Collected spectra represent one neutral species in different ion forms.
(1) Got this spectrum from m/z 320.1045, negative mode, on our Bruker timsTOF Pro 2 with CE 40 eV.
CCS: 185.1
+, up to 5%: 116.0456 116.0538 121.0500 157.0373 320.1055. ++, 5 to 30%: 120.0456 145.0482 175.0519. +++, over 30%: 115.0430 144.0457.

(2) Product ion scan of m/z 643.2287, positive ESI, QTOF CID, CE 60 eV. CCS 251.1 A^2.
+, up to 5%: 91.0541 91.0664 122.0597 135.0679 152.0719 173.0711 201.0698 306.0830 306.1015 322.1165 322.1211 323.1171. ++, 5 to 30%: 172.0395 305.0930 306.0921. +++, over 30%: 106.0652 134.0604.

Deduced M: 321.1118 from 320.1045 as [M-H]-; 321.1107 from 643.2287 as [2M+H]+.
- Candidate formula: C18H15N3O3
- What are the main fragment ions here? from the [2M+H]+ precursor, 305.0930 C18H13N2O3+; 172.0395 C10H6NO2+; 134.0604 C8H8NO+; 106.0652 C7H8N+
- Resolved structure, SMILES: NC(=O)c1ccc(CNC(=O)c2ccc(-c3cnco3)cc2)cc1
